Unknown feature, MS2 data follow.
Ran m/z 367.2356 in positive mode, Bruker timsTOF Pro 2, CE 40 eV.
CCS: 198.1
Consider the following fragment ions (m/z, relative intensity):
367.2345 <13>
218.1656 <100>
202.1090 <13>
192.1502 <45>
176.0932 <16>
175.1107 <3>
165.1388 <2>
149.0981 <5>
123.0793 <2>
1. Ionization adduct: [M+H]+
2. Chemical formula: C19H26N8
3. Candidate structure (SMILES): CCCCc1nc(C)cc(N2CCN(c3cc(C)nc4ncnn34)CC2)n1
4. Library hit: 2-butyl-4-methyl-6-(4-{5-methyl-[1,2,4]triazolo[1,5-a]pyrimidin-7-yl}piperazin-1-yl)pyrimidine
